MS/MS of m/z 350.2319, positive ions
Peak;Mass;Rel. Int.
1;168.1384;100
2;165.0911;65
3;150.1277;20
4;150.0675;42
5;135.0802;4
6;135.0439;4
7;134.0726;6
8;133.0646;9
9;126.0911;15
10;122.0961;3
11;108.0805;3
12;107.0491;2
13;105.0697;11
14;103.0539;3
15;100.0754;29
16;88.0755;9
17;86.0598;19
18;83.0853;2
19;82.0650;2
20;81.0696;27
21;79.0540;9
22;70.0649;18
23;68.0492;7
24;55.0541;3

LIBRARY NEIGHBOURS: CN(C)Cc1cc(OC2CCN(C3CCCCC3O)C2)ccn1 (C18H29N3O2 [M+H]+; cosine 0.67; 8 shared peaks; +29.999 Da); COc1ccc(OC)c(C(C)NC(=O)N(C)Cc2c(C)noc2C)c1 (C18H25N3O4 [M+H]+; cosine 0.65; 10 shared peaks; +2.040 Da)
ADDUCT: [M+H]+
FORMULA: C20H31NO4
FRAGMENTS: 168.1384 C10H18NO+; 165.0911 C10H13O2+; 150.1277 C10H16N+; 150.0675 C9H10O2+; 100.0754 C5H10NO+; 86.0598 C4H8NO+; 81.0696 C6H9+; 70.0649 C4H8N+
CLASS: Benzenoids > Phenols > Tyrosols and derivatives
SMILES: C1C(O)CCN1C1CCCCC1OCCc1ccc(OC)c(OC)c1
NAME: Vernakalant
INSTRUMENT: Orbitrap ID-X
COLLISION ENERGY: NCE 60%
